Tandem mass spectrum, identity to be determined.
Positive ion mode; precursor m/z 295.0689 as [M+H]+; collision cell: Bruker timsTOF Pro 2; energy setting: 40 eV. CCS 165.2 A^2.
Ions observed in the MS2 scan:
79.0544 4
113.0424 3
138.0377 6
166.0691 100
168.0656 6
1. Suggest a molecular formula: C12H14N4OS2
2. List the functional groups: amide; thiazole
3. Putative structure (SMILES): O=C(NCCc1nc2c(s1)CCCC2)c1cnsn1
